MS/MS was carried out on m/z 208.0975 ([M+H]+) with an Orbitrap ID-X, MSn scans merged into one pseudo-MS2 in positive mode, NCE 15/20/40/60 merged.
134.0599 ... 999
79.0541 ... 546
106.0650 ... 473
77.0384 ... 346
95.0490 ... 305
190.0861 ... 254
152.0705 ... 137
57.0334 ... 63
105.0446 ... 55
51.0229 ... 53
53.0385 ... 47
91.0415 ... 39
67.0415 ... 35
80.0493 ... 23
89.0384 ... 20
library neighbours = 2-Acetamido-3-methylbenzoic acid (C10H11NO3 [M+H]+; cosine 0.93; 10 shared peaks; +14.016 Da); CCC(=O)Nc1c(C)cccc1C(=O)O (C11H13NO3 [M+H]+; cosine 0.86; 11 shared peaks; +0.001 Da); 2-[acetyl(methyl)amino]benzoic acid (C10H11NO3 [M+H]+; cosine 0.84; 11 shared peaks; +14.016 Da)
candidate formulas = C8H14FNO4 (-2.2 ppm), C11H13NO3 (+3.3 ppm), C9H15F2NS (+4.3 ppm)
formula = C11H13NO3
fragments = 134.0599 C8H8NO+, 106.0650 C7H8N+, 95.0490 C6H7O+, 79.0541 C6H7+, 77.0384 C6H5+
diagnostic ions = 77.0384 = phenyl
rdbe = 6
smiles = CCC(=O)Nc1ccc(C)cc1C(=O)O
